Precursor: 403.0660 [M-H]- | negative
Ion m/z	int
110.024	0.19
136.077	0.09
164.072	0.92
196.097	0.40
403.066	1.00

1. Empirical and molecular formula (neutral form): C19H21BrN2O3
2. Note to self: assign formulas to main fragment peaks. 196.097 C10H14NO3-, 164.072 C9H10NO2-, 136.077 C8H10NO-, 110.024 C5H4NO2-
3. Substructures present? ester; amide; methoxy; benzene ring; indole; aryl bromide
4. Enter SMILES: COC(=O)C(Cc1c[nH]c2ccc(Br)cc12)NC(=O)C1CC=CCC1
5. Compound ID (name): methyl 3-(5-bromo-1H-indol-3-yl)-2-[(cyclohex-3-en-1-yl)formamido]propanoate
6. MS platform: Bruker timsTOF Pro 2
7. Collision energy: 20/40/60 eV combined
8. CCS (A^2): 184.0
